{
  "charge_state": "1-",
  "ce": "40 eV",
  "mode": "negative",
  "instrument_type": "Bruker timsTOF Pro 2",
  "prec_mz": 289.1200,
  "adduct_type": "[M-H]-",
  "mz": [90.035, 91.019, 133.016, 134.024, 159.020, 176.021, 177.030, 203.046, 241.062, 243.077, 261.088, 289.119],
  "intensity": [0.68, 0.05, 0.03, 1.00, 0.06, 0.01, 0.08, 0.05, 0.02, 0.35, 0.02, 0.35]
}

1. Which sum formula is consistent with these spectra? C15H18N2O4
2. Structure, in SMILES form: CCOC1CCCC1NC(=O)c1cccc2oc(=O)[nH]c12
